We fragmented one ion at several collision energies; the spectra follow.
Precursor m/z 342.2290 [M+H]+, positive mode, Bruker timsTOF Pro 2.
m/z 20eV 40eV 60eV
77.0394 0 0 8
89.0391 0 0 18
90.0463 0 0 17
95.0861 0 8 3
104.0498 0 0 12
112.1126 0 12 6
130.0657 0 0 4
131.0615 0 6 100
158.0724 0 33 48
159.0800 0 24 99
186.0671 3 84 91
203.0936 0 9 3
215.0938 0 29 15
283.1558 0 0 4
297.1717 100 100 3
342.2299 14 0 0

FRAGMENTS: 297.1717 C17H21N4O+, 215.0938 C11H11N4O+, 186.0671 C10H8N3O+, 159.0800 C11H11O+, 158.0724 C9H8N3+, 112.1126 C7H14N+, 104.0498 C7H6N+, 90.0463 C7H6+
FORMULA: C19H27N5O
SMILES: CCC1(N(C)C)CCN(C(=O)Cc2ccc(-n3cnnc3)cc2)CC1
